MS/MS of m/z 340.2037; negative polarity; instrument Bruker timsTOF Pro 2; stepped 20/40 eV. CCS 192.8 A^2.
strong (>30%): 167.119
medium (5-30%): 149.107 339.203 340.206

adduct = [M-H]-
formula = C20H27N3O2
fragments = 167.119 C9H15N2O-; 149.107 C9H13N2-
groups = amide, urea, benzene ring, piperazine
smiles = CC1Cc2ccccc2C1NC(=O)N1CCN(C(=O)C2CCC2)CC1
name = 4-cyclobutanecarbonyl-N-(2-methyl-2,3-dihydro-1H-inden-1-yl)piperazine-1-carboxamide
